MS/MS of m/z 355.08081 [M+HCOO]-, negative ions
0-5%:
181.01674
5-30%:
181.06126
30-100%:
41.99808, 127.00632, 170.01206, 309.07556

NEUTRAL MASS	310.0833
CANDIDATE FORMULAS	C13H15ClN4O3 (-2.1 ppm), C11H19O8P (+2.8 ppm), C6H14F4N6O2S (-2.9 ppm), C10H15F5O5 (-4.4 ppm), C7H18F3N4O2PS (-4.6 ppm); 33 CHNOPSFCl formulas within 5 ppm
FORMULA	C13H15ClN4O3
FRAGMENTS	309.07556 C13H14ClN4O3-; 170.01206 C6H5ClN3O-; 127.00632 C5H4ClN2-
DIAGNOSTIC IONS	41.99808 = cyanate
SMILES	CC(C)N1C(=O)CC(NC(=O)Nc2cncc(Cl)c2)C1=O
INSTRUMENT	Orbitrap ID-X
COLLISION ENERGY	merged NCE 15/20/60
